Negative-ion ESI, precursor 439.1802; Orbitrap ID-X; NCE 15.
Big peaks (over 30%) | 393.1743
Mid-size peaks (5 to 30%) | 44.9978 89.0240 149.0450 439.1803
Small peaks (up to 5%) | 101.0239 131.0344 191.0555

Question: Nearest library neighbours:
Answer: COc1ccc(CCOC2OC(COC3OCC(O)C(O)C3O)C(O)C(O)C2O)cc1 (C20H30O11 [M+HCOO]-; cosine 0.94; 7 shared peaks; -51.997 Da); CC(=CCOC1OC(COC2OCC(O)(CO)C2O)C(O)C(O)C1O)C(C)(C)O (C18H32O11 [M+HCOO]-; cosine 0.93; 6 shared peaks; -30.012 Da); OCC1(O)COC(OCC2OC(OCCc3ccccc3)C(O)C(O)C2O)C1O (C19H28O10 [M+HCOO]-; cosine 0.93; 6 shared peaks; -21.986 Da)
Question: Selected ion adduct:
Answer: [M+HCOO]-
Question: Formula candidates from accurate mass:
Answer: C21H28ClFN2O2 (-0.9 ppm), C12H30ClF2N6O2P (-1.1 ppm), C17H30O10 (-4.8 ppm), C16H30F4O4S (+4.8 ppm); 47 CHNOPSFCl formulas within 5 ppm
Question: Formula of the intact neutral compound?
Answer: C17H30O10
Question: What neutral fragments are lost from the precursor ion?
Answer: CH2O2 (formic acid from the adduct) to 393.1743
Question: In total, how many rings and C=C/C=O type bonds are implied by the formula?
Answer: 3
Question: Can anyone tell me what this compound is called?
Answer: (Z)-3-Hexenylvicianoside
Question: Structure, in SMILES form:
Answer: C1(O)C(O)C(COC2OCC(O)C(O)C2O)OC(OCCC=CCC)C1O
